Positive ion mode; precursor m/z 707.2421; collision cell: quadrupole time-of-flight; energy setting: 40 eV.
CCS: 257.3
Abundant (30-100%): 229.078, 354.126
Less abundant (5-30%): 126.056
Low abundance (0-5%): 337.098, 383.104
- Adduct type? [2M+H]+
- MONOISOTOPIC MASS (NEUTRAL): 353.1176
- What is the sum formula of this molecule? C19H16FN3O3
- Interpreted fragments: 337.098 C19H14FN2O3+
- Translate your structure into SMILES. o1c(-c2ccc(F)cc2)nc2ccc(NC(=O)C3CCNC(=O)C3)cc12
